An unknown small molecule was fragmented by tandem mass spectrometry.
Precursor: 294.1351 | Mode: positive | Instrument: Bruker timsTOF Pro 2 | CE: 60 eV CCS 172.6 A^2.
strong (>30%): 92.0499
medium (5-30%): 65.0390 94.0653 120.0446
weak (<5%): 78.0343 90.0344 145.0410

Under [M+H]+, neutral M equals 294.1351 - 1.0073 = 293.1278 Da.
formula_candidates=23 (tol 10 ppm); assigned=C16H15N5O; error=+0.6 ppm; rdbe=12
Observed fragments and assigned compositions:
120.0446 C7H6NO+, loss of C9H10N4
94.0653 C6H8N+, loss of C10H8N4O
92.0499 C6H6N+, loss of C10H10N4O
Parts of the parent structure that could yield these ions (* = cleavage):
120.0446 *C(=O)c1ccc(C)nc1
94.0653 *c1ccc(C)nc1
92.0499 *c1ccc(C)nc1
Confirmed: Cc1ccc(C(=O)Nc2cccc(-c3ncn(C)n3)c2)cn1 (C16H15N5O).
